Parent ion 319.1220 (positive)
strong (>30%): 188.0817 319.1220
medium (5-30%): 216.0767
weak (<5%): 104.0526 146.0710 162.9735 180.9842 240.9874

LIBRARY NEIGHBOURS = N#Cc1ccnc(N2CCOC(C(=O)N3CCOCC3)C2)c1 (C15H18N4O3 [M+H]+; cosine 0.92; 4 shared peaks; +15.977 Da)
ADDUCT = [M+H]+
FORMULA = C15H18N4O2S
FRAGMENTS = 216.0767 C11H10N3O2+; 188.0817 C10H10N3O+; 104.0526 C4H10NS+
GROUPS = amide; nitrile; thioether; pyridine; morpholine
SMILES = N#Cc1cccnc1N1CCOC(C(=O)N2CCSCC2)C1
INSTRUMENT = Orbitrap ID-X
COLLISION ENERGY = 20% (normalized)
